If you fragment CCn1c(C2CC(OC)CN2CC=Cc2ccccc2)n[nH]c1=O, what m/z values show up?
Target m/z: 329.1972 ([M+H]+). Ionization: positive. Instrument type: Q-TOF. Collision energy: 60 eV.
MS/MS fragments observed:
# major [over 30%]
91.055; 115.055; 117.070
